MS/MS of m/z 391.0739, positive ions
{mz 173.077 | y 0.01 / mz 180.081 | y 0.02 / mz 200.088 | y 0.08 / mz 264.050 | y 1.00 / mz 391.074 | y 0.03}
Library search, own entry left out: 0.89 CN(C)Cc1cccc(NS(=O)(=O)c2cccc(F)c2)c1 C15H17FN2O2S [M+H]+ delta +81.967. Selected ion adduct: [M+H]+. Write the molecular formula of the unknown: C16H14F4N2O3S. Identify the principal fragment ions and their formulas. 200.088 C10H12F2NO+. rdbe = 9. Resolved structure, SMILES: CN(Cc1cccc(NS(=O)(=O)c2ccccc2F)c1)C(=O)C(F)(F)F. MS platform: Bruker timsTOF Pro 2. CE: 20 eV. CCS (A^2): 172.6.
